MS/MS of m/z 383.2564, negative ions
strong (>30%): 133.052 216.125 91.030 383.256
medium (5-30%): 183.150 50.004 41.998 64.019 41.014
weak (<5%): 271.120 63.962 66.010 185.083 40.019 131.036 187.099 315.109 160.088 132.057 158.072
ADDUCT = [M-H]-
FORMULA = C21H32N6O
FRAGMENTS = 216.125 C11H14N5-, 183.150 C10H19N2O-, 133.052 C6H5N4-
GROUPS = amide; tertiary amine; piperidine
NAME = N-[2-cyclopropyl-2-({pyrrolo[2,1-f][1,2,4]triazin-4-yl}amino)ethyl]-1-(2-methylpropyl)piperidine-3-carboxamide
SMILES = C(C(C)C)N1CCCC(C(=O)NCC(Nc2ncnn3cccc23)C2CC2)C1
INSTRUMENT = Orbitrap ID-X, MSn scans merged into one pseudo-MS2
COLLISION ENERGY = merged NCE 20/40/45/60
